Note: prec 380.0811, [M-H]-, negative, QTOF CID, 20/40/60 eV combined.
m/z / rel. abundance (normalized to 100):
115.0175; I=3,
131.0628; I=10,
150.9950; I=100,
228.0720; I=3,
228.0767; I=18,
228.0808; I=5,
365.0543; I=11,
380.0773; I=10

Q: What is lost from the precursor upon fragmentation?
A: CH3 (a methyl radical) to 365.0543
Q: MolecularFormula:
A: C20H16ClN3O3
Q: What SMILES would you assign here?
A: Cc1c(NC(=O)c2cc3cc(Cl)ccc3o2)c(=O)n(-c2ccccc2)n1C
